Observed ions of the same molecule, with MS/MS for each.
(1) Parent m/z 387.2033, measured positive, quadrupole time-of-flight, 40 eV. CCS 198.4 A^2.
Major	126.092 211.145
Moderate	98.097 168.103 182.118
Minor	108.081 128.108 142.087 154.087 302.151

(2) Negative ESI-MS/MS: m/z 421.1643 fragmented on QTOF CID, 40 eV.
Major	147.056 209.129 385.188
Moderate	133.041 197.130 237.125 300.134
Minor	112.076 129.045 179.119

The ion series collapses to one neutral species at 386.1960 from 387.2033 as [M+H]+, 386.1949 from 421.1643 as [M+Cl]-.
Q: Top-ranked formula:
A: C20H26N4O4
Q: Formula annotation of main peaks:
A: from the [M+Cl]- precursor, 385.188 C20H25N4O4-, 300.134 C16H18N3O3-, 209.129 C11H17N2O2-, 147.056 C8H7N2O-, 133.041 C7H5N2O-
Q: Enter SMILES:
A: N1(C(=O)CN2CCC(C(O)C(=O)NC3CC3)CC2)CC(=O)Nc2ccccc21
Q: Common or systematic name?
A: N-cyclopropyl-2-hydroxy-2-{1-[2-oxo-2-(3-oxo-1,2,3,4-tetrahydroquinoxalin-1-yl)ethyl]piperidin-4-yl}acetamide
